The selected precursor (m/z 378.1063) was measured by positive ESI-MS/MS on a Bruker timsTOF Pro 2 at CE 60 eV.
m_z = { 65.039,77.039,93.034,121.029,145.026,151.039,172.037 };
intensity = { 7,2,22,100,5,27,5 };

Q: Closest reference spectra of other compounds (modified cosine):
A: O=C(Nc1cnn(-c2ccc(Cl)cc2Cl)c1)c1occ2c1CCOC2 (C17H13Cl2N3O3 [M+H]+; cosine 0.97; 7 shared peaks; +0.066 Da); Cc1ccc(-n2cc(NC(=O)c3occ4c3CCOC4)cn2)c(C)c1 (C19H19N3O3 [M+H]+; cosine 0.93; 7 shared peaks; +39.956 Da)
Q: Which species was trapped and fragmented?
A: [M+H]+
Q: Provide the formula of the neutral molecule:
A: C18H14F3N3O3
Q: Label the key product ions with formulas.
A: 151.039 C8H7O3+, 145.026 C7H4F3+, 121.029 C7H5O2+, 93.034 C6H5O+
Q: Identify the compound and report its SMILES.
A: O=C(Nc1cnn(-c2cccc(C(F)(F)F)c2)c1)c1occ2c1CCOC2
Q: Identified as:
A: N-{1-[3-(trifluoromethyl)phenyl]-1H-pyrazol-4-yl}-4H,6H,7H-furo[3,4-c]pyran-1-carboxamide
